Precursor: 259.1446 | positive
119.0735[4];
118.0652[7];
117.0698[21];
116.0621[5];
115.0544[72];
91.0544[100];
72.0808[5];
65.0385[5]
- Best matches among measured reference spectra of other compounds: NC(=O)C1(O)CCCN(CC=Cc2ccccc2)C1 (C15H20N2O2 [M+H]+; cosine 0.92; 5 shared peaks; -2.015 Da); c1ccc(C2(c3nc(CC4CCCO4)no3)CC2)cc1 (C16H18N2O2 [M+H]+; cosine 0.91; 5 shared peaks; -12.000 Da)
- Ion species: [M+H-NH3]+
- Formulas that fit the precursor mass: C8H21N9S (-0.7 ppm), C15H21N3O2 (+1.8 ppm), C12H22FN3O3 (-2.4 ppm), C13H26NO3P (-4.2 ppm), C14H26ClNO2 (-4.8 ppm); 8 CHNOPSFCl formulas within 10 ppm
- What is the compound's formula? C15H21N3O2
- Which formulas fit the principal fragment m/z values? 119.0735 C8H9N+, 118.0652 C8H8N+, 117.0698 C9H9+, 116.0621 C9H8+, 115.0544 C9H7+, 91.0544 C7H7+, 72.0808 C4H10N+, 65.0385 C5H5+
- Molecular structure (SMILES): c1ccccc1C1CC1NC(=O)NCC(C)(C)C(N)=O
- Which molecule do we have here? 2,2-dimethyl-3-{[(2-phenylcyclopropyl)carbamoyl]amino}propanamide
- MS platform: Bruker timsTOF Pro 2
- Energy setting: 60 eV
- CCS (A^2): 160.8
